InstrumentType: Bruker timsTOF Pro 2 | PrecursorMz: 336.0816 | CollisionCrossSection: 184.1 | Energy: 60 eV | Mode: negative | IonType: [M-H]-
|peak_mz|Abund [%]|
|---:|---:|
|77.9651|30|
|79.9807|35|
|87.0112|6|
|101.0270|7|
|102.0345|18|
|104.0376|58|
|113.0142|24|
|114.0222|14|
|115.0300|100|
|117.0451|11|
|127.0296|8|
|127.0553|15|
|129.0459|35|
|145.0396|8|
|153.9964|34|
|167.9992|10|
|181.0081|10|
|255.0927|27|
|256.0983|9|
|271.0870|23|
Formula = C18H15N3O2S
Smiles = N#Cc1cc(S(N)(=O)=O)ccc1NCc1ccc2ccccc2c1
